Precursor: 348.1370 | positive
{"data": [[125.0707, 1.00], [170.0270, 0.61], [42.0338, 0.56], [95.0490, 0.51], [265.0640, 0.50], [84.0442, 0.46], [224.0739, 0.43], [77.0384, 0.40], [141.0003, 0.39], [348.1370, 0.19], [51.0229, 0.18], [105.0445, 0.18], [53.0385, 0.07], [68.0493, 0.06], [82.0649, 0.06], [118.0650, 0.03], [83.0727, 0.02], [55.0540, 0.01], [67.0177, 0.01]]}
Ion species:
[M+H]+
Q: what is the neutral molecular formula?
C17H21N3O3S
Which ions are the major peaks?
224.0739 C11H14NO2S+; 170.0270 C7H8NO2S+; 125.0707 C6H9N2O+; 77.0384 C6H5+; 42.0338 C2H4N+
Can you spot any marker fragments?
77.0384 = phenyl
Groups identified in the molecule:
sulfonamide; benzene ring; piperidine; pyrimidine
Structural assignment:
Cc1cc(OC2CCN(S(=O)(=O)c3ccccc3)CC2)nc(C)n1
Instrument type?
Orbitrap ID-X, MSn scans merged into one pseudo-MS2
Energy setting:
NCE 15/20/40/60 merged
